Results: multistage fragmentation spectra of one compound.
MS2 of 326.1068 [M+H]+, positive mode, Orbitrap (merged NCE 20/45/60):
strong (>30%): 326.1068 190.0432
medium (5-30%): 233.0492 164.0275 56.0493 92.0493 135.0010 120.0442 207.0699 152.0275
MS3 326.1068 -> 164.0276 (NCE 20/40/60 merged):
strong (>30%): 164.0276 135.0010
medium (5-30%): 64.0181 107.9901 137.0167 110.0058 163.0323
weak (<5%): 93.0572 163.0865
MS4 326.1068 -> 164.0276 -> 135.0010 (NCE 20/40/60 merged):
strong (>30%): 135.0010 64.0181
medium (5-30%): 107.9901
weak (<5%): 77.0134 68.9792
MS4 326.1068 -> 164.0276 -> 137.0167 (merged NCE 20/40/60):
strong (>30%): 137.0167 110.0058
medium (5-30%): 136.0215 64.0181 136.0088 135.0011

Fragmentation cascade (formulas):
C16H16N5OS+ -(C9H10N2O)-> C7H6N3S+ -(CH3N)-> C6H3N2S+
C16H16N5OS+ -(C9H10N2O)-> C7H6N3S+ -(CHN)-> C6H5N2S+
{"formula": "C16H15N5OS", "smiles": "O=C(Cc1cccnc1)NC1CN(c2ncnc3ccsc23)C1"}
